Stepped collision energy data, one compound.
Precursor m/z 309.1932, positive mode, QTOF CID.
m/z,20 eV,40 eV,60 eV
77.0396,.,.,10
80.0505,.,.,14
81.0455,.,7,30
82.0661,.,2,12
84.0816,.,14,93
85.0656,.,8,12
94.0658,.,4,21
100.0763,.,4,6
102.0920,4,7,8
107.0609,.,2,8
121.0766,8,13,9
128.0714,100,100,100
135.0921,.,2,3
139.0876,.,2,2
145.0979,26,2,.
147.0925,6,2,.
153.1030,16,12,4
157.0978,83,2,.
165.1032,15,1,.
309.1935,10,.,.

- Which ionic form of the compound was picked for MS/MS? [M+H]+
- Annotate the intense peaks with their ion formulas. 165.1032 C9H13N2O+, 157.0978 C7H13N2O2+, 153.1030 C8H13N2O+, 145.0979 C6H13N2O2+, 128.0714 C6H10NO2+, 121.0766 C7H9N2+, 94.0658 C6H8N+, 85.0656 C5H9O+
- Which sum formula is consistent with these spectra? C15H24N4O3
- Structural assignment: O=C(NCC1CCCOC1c1cn[nH]c1)N1CCCC1CO
- Proper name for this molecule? (2R)-2-(hydroxymethyl)-N-{[(2RS,3SR)-2-(1H-pyrazol-4-yl)oxan-3-yl]methyl}pyrrolidine-1-carboxamide
